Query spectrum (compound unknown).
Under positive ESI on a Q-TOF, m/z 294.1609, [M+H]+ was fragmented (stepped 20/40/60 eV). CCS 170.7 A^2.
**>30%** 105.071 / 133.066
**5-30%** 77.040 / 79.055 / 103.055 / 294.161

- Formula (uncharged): C18H19N3O
- What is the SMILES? Cc1ccc(C(=O)N(CCC#N)Cc2ccccn2)cc1C
